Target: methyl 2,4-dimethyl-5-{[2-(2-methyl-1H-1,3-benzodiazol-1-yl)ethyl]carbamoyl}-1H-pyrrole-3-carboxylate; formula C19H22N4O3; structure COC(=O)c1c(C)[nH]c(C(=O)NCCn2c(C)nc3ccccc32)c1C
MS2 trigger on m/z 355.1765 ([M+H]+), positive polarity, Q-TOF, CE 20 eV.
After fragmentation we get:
355.1769=35
223.1085=100
176.1186=4
133.0764=9
